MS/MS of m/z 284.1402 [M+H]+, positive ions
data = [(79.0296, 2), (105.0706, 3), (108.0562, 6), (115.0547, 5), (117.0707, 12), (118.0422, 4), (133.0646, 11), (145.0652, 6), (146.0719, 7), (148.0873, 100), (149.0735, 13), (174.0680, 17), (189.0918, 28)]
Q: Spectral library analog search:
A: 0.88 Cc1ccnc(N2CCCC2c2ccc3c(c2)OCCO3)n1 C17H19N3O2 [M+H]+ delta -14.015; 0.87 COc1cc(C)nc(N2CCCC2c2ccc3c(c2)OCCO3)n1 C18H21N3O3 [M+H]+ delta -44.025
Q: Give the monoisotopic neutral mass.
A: 283.1321
Q: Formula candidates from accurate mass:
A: C10H23Cl2N5 (-0.5 ppm), C16H17N3O2 (+3.0 ppm), C12H23ClFNO3 (-7.5 ppm), C9H14FN9O (+8.4 ppm); 20 CHNOPSFCl formulas within 10 ppm
Q: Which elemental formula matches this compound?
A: C16H17N3O2
Q: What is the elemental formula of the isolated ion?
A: C16H18N3O2+
Q: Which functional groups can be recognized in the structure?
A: benzene ring, pyrrolidine, pyrimidine
Q: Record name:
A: 2-[2-(2,3-dihydro-1,4-benzodioxin-6-yl)pyrrolidin-1-yl]pyrimidine
Q: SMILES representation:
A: c1cnc(N2CCCC2c2ccc3c(c2)OCCO3)nc1
Q: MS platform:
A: Bruker timsTOF Pro 2
Q: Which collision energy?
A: 40 eV
Q: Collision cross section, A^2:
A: 161.4
